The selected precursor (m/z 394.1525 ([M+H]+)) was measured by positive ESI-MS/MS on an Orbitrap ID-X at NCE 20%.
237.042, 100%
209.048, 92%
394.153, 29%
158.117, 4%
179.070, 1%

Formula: C19H24ClN3O4. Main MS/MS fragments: 237.042 C11H10ClN2O2+; 209.048 C10H10ClN2O+; 158.117 C8H16NO2+. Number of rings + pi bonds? 9. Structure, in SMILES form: CCOC(=O)C1CCCN(C(=O)CN2CCN(c3cccc(Cl)c3)C2=O)C1.
